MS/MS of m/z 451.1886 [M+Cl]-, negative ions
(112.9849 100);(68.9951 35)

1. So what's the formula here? C24H32O6
2. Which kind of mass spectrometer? Orbitrap ID-X
3. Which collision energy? NCE 30
